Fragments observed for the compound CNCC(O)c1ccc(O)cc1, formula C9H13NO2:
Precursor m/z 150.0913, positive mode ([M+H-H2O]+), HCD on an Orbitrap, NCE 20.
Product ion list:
91.0541 22 C7H7+
109.0647 5 C7H9O+
117.0572 2 C8H7N+
119.0491 16 C8H7O+
121.0647 8 C8H9O+
132.0807 3 C9H10N+
135.0679 23 C8H9NO+
150.0914 100 C9H12NO+
